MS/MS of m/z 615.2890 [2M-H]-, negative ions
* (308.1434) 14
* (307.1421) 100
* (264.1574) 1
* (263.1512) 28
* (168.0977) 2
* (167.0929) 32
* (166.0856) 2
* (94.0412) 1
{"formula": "C14H20N4O4", "fragments": "263.1512 C13H19N4O2-", "smiles": "CC(NC(=O)C1CCCC1)C(=O)Nc1cnn(CC(=O)O)c1", "instrument": "Bruker timsTOF Pro 2", "collision_energy": "20/40/60 eV combined", "ccs": "247.4"}
